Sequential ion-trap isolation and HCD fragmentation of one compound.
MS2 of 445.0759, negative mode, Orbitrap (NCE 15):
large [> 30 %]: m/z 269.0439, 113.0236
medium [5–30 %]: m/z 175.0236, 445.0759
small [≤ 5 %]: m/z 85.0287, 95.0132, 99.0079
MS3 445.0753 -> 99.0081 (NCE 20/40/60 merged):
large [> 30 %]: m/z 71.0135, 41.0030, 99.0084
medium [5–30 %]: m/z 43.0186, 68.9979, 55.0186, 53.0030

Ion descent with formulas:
C21H17O11- -(C17H14O8)-> C4H3O3-
adduct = [M-H]-
formula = C21H18O11
class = Flavonoid glycosides
smiles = O=C(O)C1OC(Oc2cc3oc(-c4ccccc4)cc(=O)c3c(O)c2O)C(O)C(O)C1O
name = Baicalin
